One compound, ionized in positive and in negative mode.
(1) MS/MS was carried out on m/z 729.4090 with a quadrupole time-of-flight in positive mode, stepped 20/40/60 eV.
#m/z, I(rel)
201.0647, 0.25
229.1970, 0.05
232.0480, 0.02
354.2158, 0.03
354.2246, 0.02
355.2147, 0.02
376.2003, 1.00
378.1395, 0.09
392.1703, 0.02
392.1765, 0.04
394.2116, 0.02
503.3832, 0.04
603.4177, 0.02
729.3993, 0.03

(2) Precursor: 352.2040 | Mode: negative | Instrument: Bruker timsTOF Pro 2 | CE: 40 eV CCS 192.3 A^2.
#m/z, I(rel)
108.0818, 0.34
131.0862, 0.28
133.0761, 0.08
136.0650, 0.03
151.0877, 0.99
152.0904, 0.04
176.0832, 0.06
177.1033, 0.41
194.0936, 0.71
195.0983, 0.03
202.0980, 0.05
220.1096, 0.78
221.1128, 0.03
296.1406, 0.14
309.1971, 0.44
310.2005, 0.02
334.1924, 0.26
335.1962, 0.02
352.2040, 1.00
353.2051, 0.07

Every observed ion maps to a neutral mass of 353.2099 from 729.4090 as [2M+Na]+; 353.2113 from 352.2040 as [M-H]-.
FORMULA	C21H27N3O2
FRAGMENTS	from the [2M+Na]+ precursor, 376.2003 C21H27N3NaO2+; 201.0647 C11H9N2O2+
SMILES	CCc1c(C(=O)N2C(C)CC(c3ccccc3)C2C)[nH]c(C)c1C(N)=O
NAME	5-(2,5-dimethyl-3-phenylpyrrolidine-1-carbonyl)-4-ethyl-2-methyl-1H-pyrrole-3-carboxamide
